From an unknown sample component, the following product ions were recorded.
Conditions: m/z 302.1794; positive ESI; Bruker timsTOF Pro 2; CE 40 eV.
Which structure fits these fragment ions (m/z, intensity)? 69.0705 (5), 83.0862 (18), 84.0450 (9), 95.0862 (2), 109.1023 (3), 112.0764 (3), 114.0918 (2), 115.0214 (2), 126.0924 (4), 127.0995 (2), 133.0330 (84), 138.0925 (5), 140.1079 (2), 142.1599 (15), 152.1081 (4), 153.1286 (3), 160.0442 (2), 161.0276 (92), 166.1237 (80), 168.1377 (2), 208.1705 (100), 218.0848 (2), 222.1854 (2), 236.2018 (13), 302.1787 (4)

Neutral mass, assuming [M+H]+: 302.1794 - 1.0073 = 301.1721 Da.
For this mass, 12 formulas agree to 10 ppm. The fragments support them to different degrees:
C13H21F2N5O +2.3 ppm, 96%
C15H27NO3S +3.2 ppm, 100%
C16H20FN5 +6.1 ppm, 93%
Flag: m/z 236.2018 has no C13H21F2N5O-derived formula; C15H27NO3S gives C15H26NO+.
The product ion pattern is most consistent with C15H27NO3S (mass error +3.2 ppm, RDBE 3).
Going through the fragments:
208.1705 C13H22NO+, loss of C2H6O2S
166.1237 C10H16NO+, loss of C5H12O2S
161.0276 C6H9O3S+, loss of C9H19N
133.0330 C5H9O2S+, loss of C10H19NO
83.0862 C6H11+, loss of C9H17NO3S
Observed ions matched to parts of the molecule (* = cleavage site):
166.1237 *C(=O)N1CCCC1C(C)(C)CC
161.0276 *C(=O)CC1CCS(=O)(=O)C1
133.0330 *CC1CCS(=O)(=O)C1
83.0862 *C(*)C(C)(C)CC
What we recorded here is 3-{2-[2-(2-methylbutan-2-yl)pyrrolidin-1-yl]-2-oxoethyl}-1lambda6-thiolane-1,1-dione, with formula C15H27NO3S and SMILES CCC(C)(C)C1CCCN1C(=O)CC1CCS(=O)(=O)C1.
